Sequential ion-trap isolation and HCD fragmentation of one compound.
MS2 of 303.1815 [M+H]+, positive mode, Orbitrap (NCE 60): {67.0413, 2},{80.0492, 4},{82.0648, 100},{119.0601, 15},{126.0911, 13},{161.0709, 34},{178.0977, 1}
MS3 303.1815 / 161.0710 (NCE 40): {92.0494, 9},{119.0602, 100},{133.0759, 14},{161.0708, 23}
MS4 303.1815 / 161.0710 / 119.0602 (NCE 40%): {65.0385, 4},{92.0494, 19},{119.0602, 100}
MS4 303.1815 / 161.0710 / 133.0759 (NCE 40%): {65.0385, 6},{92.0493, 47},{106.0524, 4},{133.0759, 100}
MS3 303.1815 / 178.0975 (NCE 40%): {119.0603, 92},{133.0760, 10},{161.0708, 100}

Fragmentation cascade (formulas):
C16H23N4O2+, minus C7H14N2O gives C9H9N2O+, minus C2H2O gives C7H7N2+
C16H23N4O2+, minus C7H14N2O gives C9H9N2O+, minus CO gives C8H9N2+
C16H23N4O2+, minus C7H11NO gives C9H12N3O+
Question: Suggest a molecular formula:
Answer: C16H22N4O2
Question: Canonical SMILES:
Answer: O=C(CCC1CCNC1)NCCn1c(=O)[nH]c2ccccc21
